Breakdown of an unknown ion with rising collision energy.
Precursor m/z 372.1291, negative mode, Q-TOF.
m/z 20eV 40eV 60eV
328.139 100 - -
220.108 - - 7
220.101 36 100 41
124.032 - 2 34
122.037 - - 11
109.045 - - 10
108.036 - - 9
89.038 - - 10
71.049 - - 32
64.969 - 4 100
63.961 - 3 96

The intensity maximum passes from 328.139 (C16H23FNO3S-) at low energy to 64.969 (HO2S-) at high energy.
Note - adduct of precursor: [M-H]-
Main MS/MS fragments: 328.139 C16H23FNO3S-, 220.101 C9H18NO3S-, 109.045 C7H6F-, 89.038 C7H5-, 71.049 C4H7O-, 64.969 HO2S-, 63.961 O2S-
Which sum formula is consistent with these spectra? C17H24FNO5S
SMILES: O(CC(C)C)C1CCN(S(=O)(=O)c2cc(C)cc(C(=O)O)c2F)CC1
